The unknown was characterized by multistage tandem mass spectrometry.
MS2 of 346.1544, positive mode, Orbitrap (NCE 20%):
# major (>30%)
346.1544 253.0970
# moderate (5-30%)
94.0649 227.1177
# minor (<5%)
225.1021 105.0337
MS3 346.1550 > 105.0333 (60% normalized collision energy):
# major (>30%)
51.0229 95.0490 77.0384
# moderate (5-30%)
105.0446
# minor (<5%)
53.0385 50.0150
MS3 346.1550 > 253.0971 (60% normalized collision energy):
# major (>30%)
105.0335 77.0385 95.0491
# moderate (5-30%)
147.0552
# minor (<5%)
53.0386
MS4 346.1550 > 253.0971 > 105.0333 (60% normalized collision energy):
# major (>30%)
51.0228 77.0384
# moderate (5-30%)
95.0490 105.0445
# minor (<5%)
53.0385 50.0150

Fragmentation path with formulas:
C21H20N3O2+ -(C14H15N3O)-> C7H5O+
C21H20N3O2+ -(C6H7N)-> C15H13N2O2+ -(C8H8N2O)-> C7H5O+
ADDUCT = [M+H]+
FORMULA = C21H19N3O2
SMILES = Cc1cc(NC(=O)Nc2ccccc2)ccc1NC(=O)c1ccccc1
